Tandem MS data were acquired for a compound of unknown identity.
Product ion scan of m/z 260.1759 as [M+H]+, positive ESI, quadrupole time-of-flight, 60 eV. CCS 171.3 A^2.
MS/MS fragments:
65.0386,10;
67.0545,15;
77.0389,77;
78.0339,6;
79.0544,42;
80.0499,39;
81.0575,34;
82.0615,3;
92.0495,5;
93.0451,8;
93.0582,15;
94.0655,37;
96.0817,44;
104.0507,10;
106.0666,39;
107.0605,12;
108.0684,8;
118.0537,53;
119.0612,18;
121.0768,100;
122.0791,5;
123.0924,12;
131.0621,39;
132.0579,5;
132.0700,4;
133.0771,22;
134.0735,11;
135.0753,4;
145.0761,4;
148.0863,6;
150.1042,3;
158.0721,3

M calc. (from [M+H]+): 260.1759 - 1.0073 = 259.1686 Da
Candidates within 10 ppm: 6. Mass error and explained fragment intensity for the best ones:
C15H21N3O +0.6 ppm, 97%
C12H22FN3O2 -3.8 ppm, 51%
C8H18FN9 +6.6 ppm, 83%
Since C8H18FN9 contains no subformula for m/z 134.0735, and C15H21N3O yields C7H8N3+, the latter is preferred.
Formula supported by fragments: C15H21N3O, +0.6 ppm, RDBE 7.
My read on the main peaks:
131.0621 C8H7N2+, loss of C7H15NO
121.0768 C7H9N2+, loss of C8H13NO
118.0537 C7H6N2+, loss of C8H16NO
106.0666 C7H8N+, loss of C8H14N2O
96.0817 C6H10N+, loss of C9H12N2O
79.0544 C6H7+, loss of C9H15N3O
77.0389 C6H5+, loss of C9H17N3O
Taken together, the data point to CC1CN(C(=O)CCCC2CC2)Cc2cncnc21 (C15H21N3O).
